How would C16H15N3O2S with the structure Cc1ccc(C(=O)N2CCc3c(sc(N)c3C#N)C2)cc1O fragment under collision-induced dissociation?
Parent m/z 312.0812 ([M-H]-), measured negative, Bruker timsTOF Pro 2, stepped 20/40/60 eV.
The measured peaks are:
+++, >30%: [149.0180,258.0581,285.0692]
++, 5-30%: [115.0302,122.0067,150.0258,150.0552,161.0173,224.0709,251.0833]
+, <5%: [151.0336,160.0404,210.0568,226.0866,278.0955,312.0796]
